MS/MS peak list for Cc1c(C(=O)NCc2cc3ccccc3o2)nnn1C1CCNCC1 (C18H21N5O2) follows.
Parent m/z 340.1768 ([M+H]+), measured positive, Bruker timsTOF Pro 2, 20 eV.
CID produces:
84.081(100)
131.049(50)
153.126(32)
165.102(17)
212.071(20)
229.097(36)
283.144(40)
340.177(74)
Collision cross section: 198.9
